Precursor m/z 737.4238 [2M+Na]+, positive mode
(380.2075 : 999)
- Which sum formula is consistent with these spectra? C19H27N5O2
- Instrument: Bruker timsTOF Pro 2
- CE: 40 eV
- CCS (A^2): 260.0
